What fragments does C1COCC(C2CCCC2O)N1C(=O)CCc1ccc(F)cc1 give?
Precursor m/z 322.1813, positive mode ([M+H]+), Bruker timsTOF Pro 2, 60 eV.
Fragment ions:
109.046 , 100 / 103.055 , 31 / 86.061 , 30 / 123.061 , 25 / 154.124 , 10 / 77.039 , 9 / 83.030 , 8 / 72.045 , 3
